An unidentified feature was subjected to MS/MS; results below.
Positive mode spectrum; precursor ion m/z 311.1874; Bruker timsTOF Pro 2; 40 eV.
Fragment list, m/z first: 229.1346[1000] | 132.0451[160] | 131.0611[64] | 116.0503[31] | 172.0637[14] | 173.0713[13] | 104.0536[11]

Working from [M+H]+: M = 311.1874 - 1.0073 = 310.1801 Da.
23 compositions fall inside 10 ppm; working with C18H22N4O (+2.5 ppm; RDBE 10).
Identify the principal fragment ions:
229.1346 C14H17N2O+, loss of C4H6N2
131.0611 C8H7N2+, loss of C10H16N2O
Fragment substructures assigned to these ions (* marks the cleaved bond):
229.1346 *Cc1cccc(-c2noc(CC(C)CC)n2)c1
The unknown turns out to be 3-{3-[(2-methyl-1H-imidazol-1-yl)methyl]phenyl}-5-(2-methylbutyl)-1,2,4-oxadiazole; its formula is C18H22N4O and its SMILES is CCC(C)Cc1nc(-c2cccc(Cn3ccnc3C)c2)no1.
